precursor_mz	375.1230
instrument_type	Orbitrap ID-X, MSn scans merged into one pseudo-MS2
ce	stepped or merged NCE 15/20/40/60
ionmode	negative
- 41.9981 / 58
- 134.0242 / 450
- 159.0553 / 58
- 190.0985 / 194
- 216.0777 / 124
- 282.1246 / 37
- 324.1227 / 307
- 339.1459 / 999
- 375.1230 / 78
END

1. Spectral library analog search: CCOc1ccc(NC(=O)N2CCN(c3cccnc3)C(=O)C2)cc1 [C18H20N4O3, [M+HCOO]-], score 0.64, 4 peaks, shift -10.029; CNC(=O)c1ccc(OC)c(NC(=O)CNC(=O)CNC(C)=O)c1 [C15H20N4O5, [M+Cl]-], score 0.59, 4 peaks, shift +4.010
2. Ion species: [M+Cl]-
3. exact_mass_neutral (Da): 340.1535
4. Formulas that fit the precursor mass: C18H20N4O3 (+0.2 ppm), C18H28O2S2 (+1.5 ppm), C10H24N6O5S (+2.1 ppm), C12H21N8O2P (+3.2 ppm); 26 CHNOPSFCl formulas within 5 ppm
5. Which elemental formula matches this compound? C18H20N4O3
6. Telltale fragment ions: 41.9981 = cyanate
7. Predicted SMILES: COc1ccc(NC(=O)Cn2c(C)cc(-c3nnc(C)o3)c2C)cc1
